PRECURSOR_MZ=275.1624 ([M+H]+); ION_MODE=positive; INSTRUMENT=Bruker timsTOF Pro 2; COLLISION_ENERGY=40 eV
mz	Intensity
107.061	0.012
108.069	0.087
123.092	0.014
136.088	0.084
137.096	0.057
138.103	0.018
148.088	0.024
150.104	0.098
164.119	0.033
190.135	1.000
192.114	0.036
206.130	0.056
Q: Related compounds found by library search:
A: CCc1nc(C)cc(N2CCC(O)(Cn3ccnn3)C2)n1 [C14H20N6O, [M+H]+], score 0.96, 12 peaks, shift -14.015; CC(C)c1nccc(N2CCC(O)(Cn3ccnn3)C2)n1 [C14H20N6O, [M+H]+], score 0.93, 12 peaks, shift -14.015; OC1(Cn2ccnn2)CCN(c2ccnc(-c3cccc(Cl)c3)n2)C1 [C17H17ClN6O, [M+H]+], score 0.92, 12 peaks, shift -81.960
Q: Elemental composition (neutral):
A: C13H18N6O
Q: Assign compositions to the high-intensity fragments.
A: 190.135 C11H16N3+; 150.104 C8H12N3+; 108.069 C6H8N2+
Q: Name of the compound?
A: 1-(2,6-dimethylpyrimidin-4-yl)-3-[(1H-1,2,3-triazol-1-yl)methyl]pyrrolidin-3-ol
Q: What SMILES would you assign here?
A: Cc1cc(N2CCC(O)(Cn3ccnn3)C2)nc(C)n1
